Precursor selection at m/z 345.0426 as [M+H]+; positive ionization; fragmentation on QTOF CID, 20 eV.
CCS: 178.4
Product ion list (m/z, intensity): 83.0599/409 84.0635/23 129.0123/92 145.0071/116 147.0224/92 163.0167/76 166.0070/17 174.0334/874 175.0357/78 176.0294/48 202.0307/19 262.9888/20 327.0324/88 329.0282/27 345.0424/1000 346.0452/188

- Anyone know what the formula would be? C12H13ClN4O4S
- Give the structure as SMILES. Cn1cnc(S(=O)(=O)NCC(=O)Nc2ccc(Cl)cc2O)c1
